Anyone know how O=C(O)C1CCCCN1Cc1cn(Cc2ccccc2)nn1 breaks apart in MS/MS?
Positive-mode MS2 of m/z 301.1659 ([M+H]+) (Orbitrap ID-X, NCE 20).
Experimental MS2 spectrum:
abundant (over 30%): 144.0804 255.1601 [C15H19N4+] 301.1658 [C16H21N4O2+]
less abundant (5 to 30%): 84.0804 [C5H10N+] 91.0539 [C7H7+] 130.0859 [C6H12NO2+] 137.1069 273.1598
